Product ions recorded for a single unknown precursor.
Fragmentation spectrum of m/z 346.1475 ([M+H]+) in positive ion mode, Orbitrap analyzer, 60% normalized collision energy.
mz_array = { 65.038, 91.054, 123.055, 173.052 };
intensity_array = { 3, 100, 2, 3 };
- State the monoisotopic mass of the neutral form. 345.1401
- MS2 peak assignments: 173.052 C7H7F2N2O+; 91.054 C7H7+
- Top-ranked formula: C17H17F2N5O
- Detected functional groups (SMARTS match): amide, benzene ring, pyrazole
- SMILES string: Cc1nn(C(F)F)c(C)c1C(=O)Nc1ccn(Cc2ccccc2)n1
